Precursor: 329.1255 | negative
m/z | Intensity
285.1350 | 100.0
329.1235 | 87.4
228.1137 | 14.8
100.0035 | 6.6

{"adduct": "[M-H]-", "candidate_formulas": "C16H18N4O4 (-0.1 ppm), C11H21F3N4O2S (-2.9 ppm), C13H24F2O5S (+4.6 ppm); 29 CHNOPSFCl formulas within 5 ppm", "formula": "C16H18N4O4", "rdbe": "10", "smiles": "Cc1nn(C)c(C)c1C(=O)Nc1ccc(C(=O)NCC(=O)O)cc1", "instrument": "Orbitrap ID-X", "collision_energy": "NCE 20"}
